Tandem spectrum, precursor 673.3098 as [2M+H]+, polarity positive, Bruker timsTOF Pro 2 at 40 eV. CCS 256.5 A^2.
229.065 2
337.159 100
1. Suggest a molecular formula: C17H24N2O3S
2. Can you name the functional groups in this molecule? amide, aniline nitrogen, sulfonamide, benzene ring
3. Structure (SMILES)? Cc1ccc(C(=O)NCC2CC3CCC2C3)cc1NS(C)(=O)=O
4. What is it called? N-({bicyclo[2.2.1]heptan-2-yl}methyl)-3-methanesulfonamido-4-methylbenzamide
